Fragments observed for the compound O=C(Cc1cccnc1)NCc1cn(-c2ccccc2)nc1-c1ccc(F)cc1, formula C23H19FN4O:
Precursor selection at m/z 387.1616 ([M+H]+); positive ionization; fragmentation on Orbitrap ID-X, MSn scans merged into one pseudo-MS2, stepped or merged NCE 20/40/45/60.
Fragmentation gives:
93.0572  0.141
95.0490  0.133
120.0443  0.221 <C7H6NO+>
137.0708  0.162 <C7H9N2O+>
148.0556  0.172
239.0978  0.207 <C15H12FN2+>
251.0979  1.000 <C16H12FN2+>
387.1609  0.352 <C23H20FN4O+>
